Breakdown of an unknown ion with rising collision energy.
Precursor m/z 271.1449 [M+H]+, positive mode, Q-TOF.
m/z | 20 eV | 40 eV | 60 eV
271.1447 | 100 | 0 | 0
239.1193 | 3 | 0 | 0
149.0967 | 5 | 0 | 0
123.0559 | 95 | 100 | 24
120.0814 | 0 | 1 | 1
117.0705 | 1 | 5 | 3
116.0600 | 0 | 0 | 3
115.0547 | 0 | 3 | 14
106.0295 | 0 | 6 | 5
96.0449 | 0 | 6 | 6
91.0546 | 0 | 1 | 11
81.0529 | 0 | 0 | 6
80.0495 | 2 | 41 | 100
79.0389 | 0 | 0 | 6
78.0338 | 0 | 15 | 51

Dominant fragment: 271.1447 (C16H19N2O2+) at low energy, 80.0495 (C5H6N+) at high energy.
1. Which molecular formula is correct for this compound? C16H18N2O2
2. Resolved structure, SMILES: COCC(C)(NC(=O)c1cccnc1)c1ccccc1
